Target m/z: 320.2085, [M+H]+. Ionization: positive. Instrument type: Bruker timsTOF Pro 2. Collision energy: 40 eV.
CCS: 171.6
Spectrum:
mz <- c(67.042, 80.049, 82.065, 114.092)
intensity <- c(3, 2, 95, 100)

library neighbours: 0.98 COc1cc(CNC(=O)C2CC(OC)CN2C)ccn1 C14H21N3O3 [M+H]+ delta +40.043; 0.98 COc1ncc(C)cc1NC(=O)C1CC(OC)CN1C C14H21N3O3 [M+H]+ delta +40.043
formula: C16H25N5O2
fragments: 114.092 C6H12NO+, 82.065 C5H8N+
smiles: CN1CC(OC)CC1C(=O)N1CCC(Nc2cccnn2)CC1
